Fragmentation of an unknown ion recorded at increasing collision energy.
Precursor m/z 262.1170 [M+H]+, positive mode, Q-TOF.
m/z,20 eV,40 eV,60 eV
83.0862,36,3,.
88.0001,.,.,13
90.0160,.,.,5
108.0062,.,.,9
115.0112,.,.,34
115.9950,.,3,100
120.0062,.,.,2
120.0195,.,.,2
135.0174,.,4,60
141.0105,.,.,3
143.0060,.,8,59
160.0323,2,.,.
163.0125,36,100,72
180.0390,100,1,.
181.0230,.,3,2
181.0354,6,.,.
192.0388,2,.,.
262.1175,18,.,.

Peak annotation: 180.0390 C5H5F3N3O+, 163.0125 C5H2F3N2O+, 143.0060 C5HF2N2O+, 135.0174 C4H2F3N2+, 83.0862 C6H11+
Which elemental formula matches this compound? C11H14F3N3O
Give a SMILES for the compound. CC1(C)CCC1NC(=O)c1nc[nH]c1C(F)(F)F
